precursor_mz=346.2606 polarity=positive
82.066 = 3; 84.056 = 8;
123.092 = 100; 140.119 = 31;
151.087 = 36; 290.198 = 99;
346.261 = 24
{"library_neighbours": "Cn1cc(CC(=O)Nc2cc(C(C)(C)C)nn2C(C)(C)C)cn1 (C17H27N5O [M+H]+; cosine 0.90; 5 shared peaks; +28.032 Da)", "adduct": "[M+H]+", "neutral_mass": "345.2529", "candidate_formulas": "C19H31N5O (+1.3 ppm), C16H32FN5O2 (-2.0 ppm), C19H39NS2 (+2.7 ppm), C17H36N3O2P (-3.4 ppm); 9 CHNOPSFCl formulas within 10 ppm", "formula": "C19H31N5O", "fragments": "290.198 C15H24N5O+, 151.087 C8H11N2O+, 140.119 C7H14N3+, 123.092 C7H11N2+", "neutral_losses": "C4H8 (butene) to 290.198", "smiles": "Cc1nn(C)c(C)c1CC(=O)Nc1cc(C(C)(C)C)nn1C(C)(C)C", "name": "N-(1,3-di-tert-butyl-1H-pyrazol-5-yl)-2-(1,3,5-trimethyl-1H-pyrazol-4-yl)acetamide", "instrument": "Bruker timsTOF Pro 2", "collision_energy": "20/40/60 eV combined", "ccs": "188.7"}
